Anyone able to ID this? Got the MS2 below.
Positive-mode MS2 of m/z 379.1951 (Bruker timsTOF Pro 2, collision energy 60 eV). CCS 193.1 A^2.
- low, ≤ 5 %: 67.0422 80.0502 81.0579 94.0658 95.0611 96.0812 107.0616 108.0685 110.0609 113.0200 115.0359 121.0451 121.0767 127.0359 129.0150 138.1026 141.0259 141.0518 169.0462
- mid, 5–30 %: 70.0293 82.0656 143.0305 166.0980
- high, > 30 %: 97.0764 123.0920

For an [M+H]+ ion, the uncharged species has mass 379.1951 - 1.0073 = 378.1878 Da.
Formula: C19H24F2N4O2, +2.9 ppm, RDBE 9 (one of 72 candidates at 10 ppm).
Main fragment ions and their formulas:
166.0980 C8H12N3O+, loss of C11H13F2NO
123.0920 C7H11N2+, loss of C12H14F2N2O2
97.0764 C5H9N2+, loss of C14H16F2N2O2
82.0656 C5H8N+, loss of C14H17F2N3O2
70.0293 C3H4NO+, loss of C16H21F2N3O
Cleaved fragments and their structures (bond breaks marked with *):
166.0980 *C(=O)NC(C)c1cnn(C)c1C
123.0920 *C(C)c1cnn(C)c1C
97.0764 *c1cnn(C)c1C
82.0656 *C1CCN(*)CC1
Output: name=4-(2,4-difluorophenoxy)-N-[1-(1,5-dimethyl-1H-pyrazol-4-yl)ethyl]piperidine-1-carboxamide; formula=C19H24F2N4O2; smiles=Cc1c(C(C)NC(=O)N2CCC(Oc3ccc(F)cc3F)CC2)cnn1C
